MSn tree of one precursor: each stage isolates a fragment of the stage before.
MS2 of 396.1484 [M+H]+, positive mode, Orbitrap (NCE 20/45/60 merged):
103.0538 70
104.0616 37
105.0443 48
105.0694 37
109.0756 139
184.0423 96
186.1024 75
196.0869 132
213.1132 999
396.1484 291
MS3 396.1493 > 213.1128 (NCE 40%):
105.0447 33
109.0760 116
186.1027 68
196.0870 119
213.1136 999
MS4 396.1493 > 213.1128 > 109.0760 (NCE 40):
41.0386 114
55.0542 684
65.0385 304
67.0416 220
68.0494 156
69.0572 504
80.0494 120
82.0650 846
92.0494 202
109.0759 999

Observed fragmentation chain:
C20H22N5O2S+ -(C8H9NO2S)-> C12H13N4+
- Assigned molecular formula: C20H21N5O2S
- Enter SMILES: CC(Nc1nc(-c2cccnc2)nc2c1CCC2)c1cccc(S(N)(=O)=O)c1
